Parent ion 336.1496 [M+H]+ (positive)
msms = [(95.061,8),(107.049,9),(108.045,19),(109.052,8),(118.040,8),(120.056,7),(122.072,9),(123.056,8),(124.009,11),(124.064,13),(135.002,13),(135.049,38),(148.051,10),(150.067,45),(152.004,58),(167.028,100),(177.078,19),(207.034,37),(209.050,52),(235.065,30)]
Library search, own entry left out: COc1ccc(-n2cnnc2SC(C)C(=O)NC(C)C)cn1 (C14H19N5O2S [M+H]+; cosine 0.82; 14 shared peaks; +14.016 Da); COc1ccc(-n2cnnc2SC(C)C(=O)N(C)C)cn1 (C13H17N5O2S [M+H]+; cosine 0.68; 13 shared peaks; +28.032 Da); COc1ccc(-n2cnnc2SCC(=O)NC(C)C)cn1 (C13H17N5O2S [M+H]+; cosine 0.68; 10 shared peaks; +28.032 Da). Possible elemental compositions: C9H20F3N5O5 (+2.0 ppm), C15H21N5O2S (+2.2 ppm), C13H23FN3O4P (+3.9 ppm), C12H22F5N3S (-9.4 ppm), C11H23F2NO8 (+9.4 ppm); 48 CHNOPSFCl formulas within 10 ppm. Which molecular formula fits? C15H21N5O2S. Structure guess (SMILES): COc1ccc(-n2cnnc2SC(C)C(=O)NC(C)(C)C)cn1. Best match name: N-tert-butyl-2-{[4-(6-methoxypyridin-3-yl)-4H-1,2,4-triazol-3-yl]sulfanyl}propanamide. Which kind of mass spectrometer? Bruker timsTOF Pro 2. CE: 60 eV. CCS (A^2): 182.3.
